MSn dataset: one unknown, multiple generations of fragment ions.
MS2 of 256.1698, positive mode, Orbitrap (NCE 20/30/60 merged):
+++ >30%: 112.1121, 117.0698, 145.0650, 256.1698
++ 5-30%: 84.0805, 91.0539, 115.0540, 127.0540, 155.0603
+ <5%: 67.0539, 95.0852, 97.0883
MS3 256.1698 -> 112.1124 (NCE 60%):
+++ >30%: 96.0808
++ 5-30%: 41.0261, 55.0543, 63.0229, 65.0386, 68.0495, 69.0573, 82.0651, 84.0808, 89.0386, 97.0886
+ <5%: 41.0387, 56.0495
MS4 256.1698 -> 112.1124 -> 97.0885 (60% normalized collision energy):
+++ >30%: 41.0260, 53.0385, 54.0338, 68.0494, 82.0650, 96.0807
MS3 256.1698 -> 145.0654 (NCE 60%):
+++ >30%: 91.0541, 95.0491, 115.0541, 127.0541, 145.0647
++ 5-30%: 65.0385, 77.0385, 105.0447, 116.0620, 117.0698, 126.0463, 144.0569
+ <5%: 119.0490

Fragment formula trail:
C17H22NO+ -(C10H8O)-> C7H14N+ -(CH3)-> C6H11N+
C17H22NO+ -(C7H13N)-> C10H9O+
Name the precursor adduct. [M+H-H2O]+. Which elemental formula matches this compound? C17H23NO2. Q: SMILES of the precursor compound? CC(C)(O)C1CCCN1C(=O)C1CC1c1ccccc1.
